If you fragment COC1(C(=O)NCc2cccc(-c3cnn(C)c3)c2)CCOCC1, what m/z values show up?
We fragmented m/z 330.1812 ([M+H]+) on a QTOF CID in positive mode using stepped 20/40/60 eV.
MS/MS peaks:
#mass/charge,height,ion
103.055,82,
115.055,28,
115.076,20,C6H11O2+
130.066,79,C9H8N+
143.073,32,C10H9N+
144.081,55,C10H10N+
155.061,111,C10H7N2+
171.093,1000,C11H11N2+
198.104,25,C12H12N3+
200.119,62,C12H14N3+
268.145,564,C16H18N3O+
298.156,98,C17H20N3O2+
330.182,50,C18H24N3O3+
